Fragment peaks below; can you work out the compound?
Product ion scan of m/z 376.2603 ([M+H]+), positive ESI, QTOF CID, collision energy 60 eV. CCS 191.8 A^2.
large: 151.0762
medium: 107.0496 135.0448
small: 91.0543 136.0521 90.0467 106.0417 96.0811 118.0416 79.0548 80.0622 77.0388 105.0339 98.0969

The [M+H]+ assignment implies a neutral mass of 376.2603 - 1.0073 = 375.2530 Da.
Considering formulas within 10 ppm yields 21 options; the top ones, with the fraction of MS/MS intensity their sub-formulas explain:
C14H33N9OS +0.4 ppm, 95%
C21H33N3O3 +2.2 ppm, 100%
C18H35ClFN5 -9.3 ppm, 96%
Top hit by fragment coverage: C21H33N3O3 [+2.2 ppm, RDBE 7]
Interpretation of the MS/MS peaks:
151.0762 C9H11O2+, loss of C12H23N3O
135.0448 C8H7O2+, loss of C13H27N3O
107.0496 C7H7O+, loss of C14H27N3O2; hydroxybenzyl
91.0543 C7H7+, loss of C14H27N3O3; benzyl/tropylium
Substructures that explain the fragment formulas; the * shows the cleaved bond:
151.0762 *Cc1ccc(OC)c(OC)c1
135.0448 *c1ccc(OC)c(OC)c1
Answer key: 2-{[1,4'-bipiperidin]-1'-yl}-N-[(3,4-dimethoxyphenyl)methyl]acetamide (C21H33N3O3); SMILES COc1ccc(CNC(=O)CN2CCC(N3CCCCC3)CC2)cc1OC
